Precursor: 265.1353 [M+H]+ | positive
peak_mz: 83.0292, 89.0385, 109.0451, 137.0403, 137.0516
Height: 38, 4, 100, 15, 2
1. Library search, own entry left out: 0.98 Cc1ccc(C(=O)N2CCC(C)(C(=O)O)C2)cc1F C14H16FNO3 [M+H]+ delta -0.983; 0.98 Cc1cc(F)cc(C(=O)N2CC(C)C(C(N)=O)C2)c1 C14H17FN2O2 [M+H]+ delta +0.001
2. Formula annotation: C14H17FN2O2
3. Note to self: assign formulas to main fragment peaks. 137.0403 C8H6FO+; 109.0451 C7H6F+; 89.0385 C7H5+
4. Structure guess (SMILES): Cc1cc(C(=O)N2CCOC3CNCC32)ccc1F
5. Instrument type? Bruker timsTOF Pro 2
6. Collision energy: 60 eV
7. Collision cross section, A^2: 160.5
